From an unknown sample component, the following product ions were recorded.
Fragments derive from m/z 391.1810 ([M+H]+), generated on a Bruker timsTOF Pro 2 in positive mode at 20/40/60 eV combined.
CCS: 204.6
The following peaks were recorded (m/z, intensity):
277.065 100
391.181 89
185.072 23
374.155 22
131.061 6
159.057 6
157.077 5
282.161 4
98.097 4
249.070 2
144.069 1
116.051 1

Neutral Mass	390.1726
Formula	C19H26N4O3S
Smiles	Cc1nc2cc(C(=O)N3CCCCC3CN)ccc2n1C1CCS(=O)(=O)C1
